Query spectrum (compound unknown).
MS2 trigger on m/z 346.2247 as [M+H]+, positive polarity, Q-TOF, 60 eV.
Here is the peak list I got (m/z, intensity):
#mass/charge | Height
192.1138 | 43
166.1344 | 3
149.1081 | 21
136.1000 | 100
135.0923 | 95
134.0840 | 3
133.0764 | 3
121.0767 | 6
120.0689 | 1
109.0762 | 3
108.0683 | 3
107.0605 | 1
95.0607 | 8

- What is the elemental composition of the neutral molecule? C18H27N5O2
- Compound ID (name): 1-(1-cyclobutyl-2-oxopyrrolidin-3-yl)-3-({2-methyl-5H,6H,7H,8H-imidazo[1,2-a]pyridin-8-yl}methyl)urea
- Connectivity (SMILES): Cc1cn2c(n1)C(CNC(=O)NC1CCN(C3CCC3)C1=O)CCC2
